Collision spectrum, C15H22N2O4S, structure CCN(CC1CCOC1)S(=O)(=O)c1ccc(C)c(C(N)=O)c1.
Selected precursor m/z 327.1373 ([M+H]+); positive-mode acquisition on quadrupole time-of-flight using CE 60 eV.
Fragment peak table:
65.0383 = 18; 65.0432 = 6; 67.0545 = 7; 77.0390 = 89; 79.0550 = 56; 89.0393 = 100; 91.0543 = 96; 106.0601 = 7; 106.0656 = 51; 107.0514 = 8; 117.0350 = 50; 117.0542 = 6; 119.0505 = 30; 129.0683 = 5; 134.0602 = 5; 146.0936 = 5
Collision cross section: 170.1
